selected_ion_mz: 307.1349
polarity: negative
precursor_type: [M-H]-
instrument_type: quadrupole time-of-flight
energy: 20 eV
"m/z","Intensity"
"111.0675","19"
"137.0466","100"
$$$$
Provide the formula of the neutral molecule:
C13H20N6OS
Structure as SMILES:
CCCc1nc(NC(=O)NCCc2nnc[nH]2)sc1CC
Compound:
3-(5-ethyl-4-propyl-1,3-thiazol-2-yl)-1-[2-(4H-1,2,4-triazol-3-yl)ethyl]urea
